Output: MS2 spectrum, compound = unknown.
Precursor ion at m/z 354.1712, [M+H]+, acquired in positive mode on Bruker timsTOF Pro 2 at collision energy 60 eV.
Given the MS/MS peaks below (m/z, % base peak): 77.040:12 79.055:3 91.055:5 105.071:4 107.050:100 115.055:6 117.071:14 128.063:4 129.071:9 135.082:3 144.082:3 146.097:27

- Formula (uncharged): C21H23NO4
- Anyone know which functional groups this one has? carboxylic acid, amide, benzene ring, pyrrolidine
- SMILES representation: CCOc1ccc(CC(=O)N2CCC(C(=O)O)(c3ccccc3)C2)cc1
